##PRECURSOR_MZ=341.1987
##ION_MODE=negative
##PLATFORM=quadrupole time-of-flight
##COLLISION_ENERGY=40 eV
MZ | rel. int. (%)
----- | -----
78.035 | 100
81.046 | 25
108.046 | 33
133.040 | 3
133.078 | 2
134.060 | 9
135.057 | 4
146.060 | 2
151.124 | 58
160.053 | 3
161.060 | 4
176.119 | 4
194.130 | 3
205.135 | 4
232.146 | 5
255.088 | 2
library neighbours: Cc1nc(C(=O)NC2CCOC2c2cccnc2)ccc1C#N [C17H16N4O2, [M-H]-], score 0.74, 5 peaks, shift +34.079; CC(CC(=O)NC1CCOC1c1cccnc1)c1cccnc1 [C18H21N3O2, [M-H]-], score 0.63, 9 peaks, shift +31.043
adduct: [M-H]-
candidate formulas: C19H26N4O2 (+1.2 ppm), C15H31FO7 (+1.7 ppm), C18H30O6 (+5.1 ppm), C16H30N4O2S (-8.7 ppm); 33 CHNOPSFCl formulas within 10 ppm
formula: C19H26N4O2
rdbe: 9
smiles: CCC(CC)n1ncc(C(=O)NC2CCOC2c2ccncc2)c1C
